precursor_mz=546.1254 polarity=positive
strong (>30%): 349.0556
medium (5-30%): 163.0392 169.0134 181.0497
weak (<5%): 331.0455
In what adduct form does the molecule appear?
[M+NH4]+
Possible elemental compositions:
C21H28Cl2F6S2 (+0.4 ppm), C25H20O13 (+2.2 ppm), C20H21ClN4O11 (+3.9 ppm); 347 CHNOPSFCl formulas within 5 ppm
Composition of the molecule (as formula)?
C25H20O13
Annotate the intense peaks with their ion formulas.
349.0556 C16H13O9+, 181.0497 C9H9O4+, 169.0134 C7H5O5+, 163.0392 C9H7O3+
Substructure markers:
163.0392 = caffeoyl acylium
Class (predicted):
Tetracarboxylic acids and derivatives
Which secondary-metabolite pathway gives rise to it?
Shikimates and Phenylpropanoids; Phenylpropanoids (C6-C3); Cinnamic acids and derivatives
SMILES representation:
O=C(C=Cc1ccc(O)c(O)c1)OC1C=C(C(=O)O)OC(C(=O)O)C1OC(=O)C=Cc1ccc(O)c(O)c1
Which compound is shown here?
(2S,3R,4R)-3,4-bis[[(E)-3-(3,4-dihydroxyphenyl)prop-2-enoyl]oxy]-3,4-dihydro-2H-pyran-2,6-dicarboxylic acid
Instrument:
Orbitrap ID-X
Which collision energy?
NCE 15
